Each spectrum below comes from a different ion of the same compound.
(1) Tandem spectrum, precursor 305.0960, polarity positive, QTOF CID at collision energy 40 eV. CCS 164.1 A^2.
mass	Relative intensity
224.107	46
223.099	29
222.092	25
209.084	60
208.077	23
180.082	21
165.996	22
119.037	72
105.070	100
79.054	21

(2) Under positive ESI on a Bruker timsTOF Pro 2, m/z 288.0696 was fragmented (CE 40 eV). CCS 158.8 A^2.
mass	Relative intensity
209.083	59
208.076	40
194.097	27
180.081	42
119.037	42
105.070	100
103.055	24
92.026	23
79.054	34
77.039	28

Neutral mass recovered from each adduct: 304.0887 from 305.0960 as [M+H]+; 304.0889 from 288.0696 as [M+H-NH3]+.
Question: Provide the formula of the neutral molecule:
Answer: C15H16N2O3S
Question: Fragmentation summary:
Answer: from the [M+H-NH3]+ precursor, 119.037 C7H5NO+, 105.070 C8H9+, 103.055 C8H7+, 79.054 C6H7+, 77.039 C6H5+
Question: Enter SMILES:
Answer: Cc1ccc(C)c(S(=O)(=O)Nc2ccccc2C(N)=O)c1
